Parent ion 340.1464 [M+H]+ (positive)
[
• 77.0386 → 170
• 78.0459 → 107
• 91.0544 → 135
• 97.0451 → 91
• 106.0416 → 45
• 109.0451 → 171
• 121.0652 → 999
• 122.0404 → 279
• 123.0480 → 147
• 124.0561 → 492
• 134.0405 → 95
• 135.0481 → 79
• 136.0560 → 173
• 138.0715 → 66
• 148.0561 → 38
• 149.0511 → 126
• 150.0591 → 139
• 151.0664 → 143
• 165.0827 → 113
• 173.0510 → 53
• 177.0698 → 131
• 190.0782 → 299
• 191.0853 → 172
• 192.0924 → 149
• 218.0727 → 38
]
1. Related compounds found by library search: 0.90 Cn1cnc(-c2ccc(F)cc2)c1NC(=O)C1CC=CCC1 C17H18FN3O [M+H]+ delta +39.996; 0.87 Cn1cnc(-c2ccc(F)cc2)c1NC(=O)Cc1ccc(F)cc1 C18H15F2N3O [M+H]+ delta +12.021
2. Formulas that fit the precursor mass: C11H20ClF2N7O (+1.6 ppm), C19H18FN3O2 (+2.4 ppm), C11H17N9O4 (-3.6 ppm), C16H22FN3O2S (-7.5 ppm), C17H17F4N3 (+9.6 ppm); 51 CHNOPSFCl formulas within 10 ppm
3. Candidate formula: C19H18FN3O2
4. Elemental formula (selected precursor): C19H19FN3O2+
5. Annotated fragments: 190.0782 C10H9FN3+; 121.0652 C8H9O+; 109.0451 C7H6F+
6. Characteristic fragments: 121.0652 = methoxybenzyl, 109.0451 = fluorobenzyl, 91.0544 = benzyl/tropylium, 77.0386 = phenyl
7. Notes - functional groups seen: amide; methoxy; benzene ring; imidazole; aryl fluoride
8. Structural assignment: COc1ccc(CC(=O)Nc2c(-c3ccc(F)cc3)ncn2C)cc1
9. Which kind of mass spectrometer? Bruker timsTOF Pro 2
10. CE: 60 eV
11. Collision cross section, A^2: 177.5
